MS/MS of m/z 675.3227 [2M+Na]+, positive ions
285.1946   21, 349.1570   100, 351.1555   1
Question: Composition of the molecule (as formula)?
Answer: C16H26N2O3S
Question: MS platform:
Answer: Bruker timsTOF Pro 2
Question: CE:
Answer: 60 eV
Question: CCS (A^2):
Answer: 259.0
